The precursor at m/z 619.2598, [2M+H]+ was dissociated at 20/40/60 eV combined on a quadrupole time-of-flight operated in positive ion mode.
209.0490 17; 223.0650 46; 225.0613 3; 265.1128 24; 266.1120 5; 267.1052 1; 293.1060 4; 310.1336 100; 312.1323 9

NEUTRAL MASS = 309.1259
FORMULA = C13H19N5O2S
FRAGMENTS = 265.1128 C12H17N4OS+; 223.0650 C9H11N4OS+
SMILES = CCCCN(CC(N)=O)c1nn2c(=O)cc(CC)nc2s1
NAME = 2-[butyl({7-ethyl-5-oxo-5H-[1,3,4]thiadiazolo[3,2-a]pyrimidin-2-yl})amino]acetamide
